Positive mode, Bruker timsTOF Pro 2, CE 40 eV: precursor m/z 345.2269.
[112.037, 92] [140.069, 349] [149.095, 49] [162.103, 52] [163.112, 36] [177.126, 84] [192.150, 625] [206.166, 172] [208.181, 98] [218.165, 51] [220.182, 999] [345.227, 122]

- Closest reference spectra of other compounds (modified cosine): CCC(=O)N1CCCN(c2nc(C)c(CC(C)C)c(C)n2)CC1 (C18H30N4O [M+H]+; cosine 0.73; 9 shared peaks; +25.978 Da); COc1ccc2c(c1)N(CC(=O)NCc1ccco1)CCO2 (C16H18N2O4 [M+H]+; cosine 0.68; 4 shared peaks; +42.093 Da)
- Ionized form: [M+H]+
- Formula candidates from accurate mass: C17H27F3N4 (+2.4 ppm), C12H28N10S (-6.6 ppm), C9H29FN10OS (-10.0 ppm); 26 CHNOPSFCl formulas within 10 ppm
- What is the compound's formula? C17H27F3N4
- Groups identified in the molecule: tertiary amine; pyrimidine; trifluoromethyl
- SMILES: Cc1nc(N2CCCN(CC(F)(F)F)CC2)nc(C)c1CC(C)C
